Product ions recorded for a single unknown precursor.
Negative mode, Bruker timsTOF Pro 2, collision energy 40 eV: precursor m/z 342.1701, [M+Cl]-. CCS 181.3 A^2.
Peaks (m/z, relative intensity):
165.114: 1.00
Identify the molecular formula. C15H25N5O2. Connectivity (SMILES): COC1(CNC(=O)N2CCN(C)C(c3ncc[nH]3)C2)CCC1.
